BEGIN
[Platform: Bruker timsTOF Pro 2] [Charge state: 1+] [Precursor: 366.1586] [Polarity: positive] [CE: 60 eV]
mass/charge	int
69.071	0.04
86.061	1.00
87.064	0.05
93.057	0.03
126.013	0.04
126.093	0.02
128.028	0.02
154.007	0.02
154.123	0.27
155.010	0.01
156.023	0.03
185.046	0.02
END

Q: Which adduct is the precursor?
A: [M+H]+
Q: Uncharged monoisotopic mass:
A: 365.1506
Q: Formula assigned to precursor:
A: C18H25ClN3O3+
Q: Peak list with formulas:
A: 154.123 C9H16NO+, 86.061 C4H8NO+, 69.071 C5H9+
Q: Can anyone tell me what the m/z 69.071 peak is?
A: C5H9+
Q: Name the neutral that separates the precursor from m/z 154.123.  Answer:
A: C9H9ClN2O2
Q: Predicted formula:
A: C18H24ClN3O3
Q: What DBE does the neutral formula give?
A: 8
Q: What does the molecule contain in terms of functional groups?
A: amide; tertiary amine; benzene ring; morpholine; aryl chloride
Q: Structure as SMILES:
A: CNC(=O)c1cc(NC(=O)C2COCCN2CC2CCC2)ccc1Cl
